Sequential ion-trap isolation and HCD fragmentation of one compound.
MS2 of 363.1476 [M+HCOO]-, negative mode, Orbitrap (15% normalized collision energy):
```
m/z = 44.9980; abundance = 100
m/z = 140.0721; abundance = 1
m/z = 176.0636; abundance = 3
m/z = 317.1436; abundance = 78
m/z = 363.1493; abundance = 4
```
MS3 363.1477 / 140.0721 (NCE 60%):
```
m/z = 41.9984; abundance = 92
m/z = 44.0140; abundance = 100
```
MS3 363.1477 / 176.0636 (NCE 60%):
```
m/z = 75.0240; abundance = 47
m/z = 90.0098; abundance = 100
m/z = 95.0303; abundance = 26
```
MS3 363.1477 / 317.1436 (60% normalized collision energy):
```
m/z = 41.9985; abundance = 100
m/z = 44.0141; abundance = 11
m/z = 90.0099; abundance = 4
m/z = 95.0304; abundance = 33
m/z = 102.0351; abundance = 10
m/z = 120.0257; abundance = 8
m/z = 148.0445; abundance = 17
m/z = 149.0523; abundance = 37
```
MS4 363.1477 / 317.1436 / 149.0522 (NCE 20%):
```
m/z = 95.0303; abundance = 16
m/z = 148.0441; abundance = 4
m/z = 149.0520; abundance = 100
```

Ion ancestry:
C17H20FN4O4-, minus C10H10FN3O2 gives C7H10NO2-
C17H20FN4O4-, minus C8H13NO4 gives C9H7FN3-
C17H20FN4O4-, minus CH2O2 gives C16H18FN4O2-
{"formula": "C16H19FN4O2", "name": "3-[1-(2-fluorophenyl)-1H-pyrazol-4-yl]-1-[(1r,4r)-4-hydroxycyclohexyl]urea", "smiles": "O=C(Nc1cnn(-c2ccccc2F)c1)NC1CCC(O)CC1"}
